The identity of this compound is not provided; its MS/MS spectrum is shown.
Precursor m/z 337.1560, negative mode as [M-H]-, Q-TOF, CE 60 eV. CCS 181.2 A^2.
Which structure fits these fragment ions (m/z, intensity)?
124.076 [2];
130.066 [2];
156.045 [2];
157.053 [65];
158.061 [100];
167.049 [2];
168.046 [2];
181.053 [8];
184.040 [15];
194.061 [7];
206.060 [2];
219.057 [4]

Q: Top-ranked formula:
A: C20H22N2O3
Q: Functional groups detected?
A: amide; phenol; benzene ring
Q: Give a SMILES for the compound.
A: c1cc(NC(=O)CCc2ncc(C(C)(C)C)o2)c2cc(O)ccc2c1
